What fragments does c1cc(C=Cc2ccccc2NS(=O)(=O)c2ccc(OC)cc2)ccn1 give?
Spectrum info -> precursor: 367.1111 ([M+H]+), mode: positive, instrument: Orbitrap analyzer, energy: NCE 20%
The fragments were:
- 195.0919 (42.1);
- 196.0996 (100.0);
- 367.1111 (86.5)
